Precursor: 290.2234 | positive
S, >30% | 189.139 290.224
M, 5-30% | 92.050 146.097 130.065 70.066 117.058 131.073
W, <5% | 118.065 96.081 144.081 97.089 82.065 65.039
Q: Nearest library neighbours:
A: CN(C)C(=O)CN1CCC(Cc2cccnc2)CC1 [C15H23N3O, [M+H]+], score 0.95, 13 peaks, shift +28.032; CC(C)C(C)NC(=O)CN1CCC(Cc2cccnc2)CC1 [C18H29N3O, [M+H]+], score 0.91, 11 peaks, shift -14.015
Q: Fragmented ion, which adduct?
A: [M+H]+
Q: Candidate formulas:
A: C14H28FN3O2 (-1.5 ppm), C17H27N3O (+2.5 ppm), C15H32NO2P (-3.3 ppm), C10H24FN9 (+7.8 ppm); 6 CHNOPSFCl formulas within 10 ppm
Q: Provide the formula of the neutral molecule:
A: C17H27N3O
Q: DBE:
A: 6
Q: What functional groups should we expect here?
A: amide; tertiary amine; pyridine; piperidine
Q: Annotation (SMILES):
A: CCC(C)NC(=O)CN1CCC(Cc2cccnc2)CC1
Q: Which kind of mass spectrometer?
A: Bruker timsTOF Pro 2
Q: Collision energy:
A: 20/40/60 eV combined
Q: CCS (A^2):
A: 181.2
